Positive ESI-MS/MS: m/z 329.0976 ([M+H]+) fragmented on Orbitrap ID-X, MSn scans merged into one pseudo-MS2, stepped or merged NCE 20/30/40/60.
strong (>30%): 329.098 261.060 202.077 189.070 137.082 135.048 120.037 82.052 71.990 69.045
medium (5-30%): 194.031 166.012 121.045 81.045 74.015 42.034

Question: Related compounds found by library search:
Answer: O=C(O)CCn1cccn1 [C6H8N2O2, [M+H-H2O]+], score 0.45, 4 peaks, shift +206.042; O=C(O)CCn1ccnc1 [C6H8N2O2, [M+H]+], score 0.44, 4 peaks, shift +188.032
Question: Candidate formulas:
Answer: C14H15ClF2N4O (+0.2 ppm), C15H13FN6S (-1.0 ppm), C12H22FO5PS (-1.9 ppm), C9H13ClN10O2 (-2.5 ppm), C13H19ClF2O5 (+4.3 ppm); 37 CHNOPSFCl formulas within 5 ppm
Question: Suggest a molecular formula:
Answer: C15H13FN6S
Question: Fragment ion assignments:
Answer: 261.060 C12H10FN4S+, 82.052 C4H6N2+, 81.045 C4H5N2+, 69.045 C3H5N2+, 42.034 C2H4N+
Question: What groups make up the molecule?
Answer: benzene ring; imidazole; aryl fluoride
Question: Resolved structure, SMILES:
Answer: Fc1ccc(-c2cn3nc(NCCn4ccnc4)sc3n2)cc1
